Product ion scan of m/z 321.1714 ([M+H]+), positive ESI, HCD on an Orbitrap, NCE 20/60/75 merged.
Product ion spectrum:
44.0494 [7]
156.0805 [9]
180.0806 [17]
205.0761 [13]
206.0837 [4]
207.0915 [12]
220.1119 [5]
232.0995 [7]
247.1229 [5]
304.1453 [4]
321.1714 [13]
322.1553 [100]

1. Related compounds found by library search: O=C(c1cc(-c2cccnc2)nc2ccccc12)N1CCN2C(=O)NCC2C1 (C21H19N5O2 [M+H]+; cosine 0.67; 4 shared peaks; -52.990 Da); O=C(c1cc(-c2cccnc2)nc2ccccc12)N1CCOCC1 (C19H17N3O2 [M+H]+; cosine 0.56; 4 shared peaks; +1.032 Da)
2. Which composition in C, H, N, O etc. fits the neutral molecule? C19H20N4O
3. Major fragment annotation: 304.1453 C19H18N3O+; 247.1229 C17H15N2+; 232.0995 C16H12N2+; 207.0915 C14H11N2+; 206.0837 C14H10N2+; 205.0761 C14H9N2+; 44.0494 C2H6N+
4. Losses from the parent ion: H3N (ammonia) to 304.1453
5. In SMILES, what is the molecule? NC(=O)c1cccc2cn(-c3ccc(C4CCCNC4)cc3)nc12
6. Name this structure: Niraparib
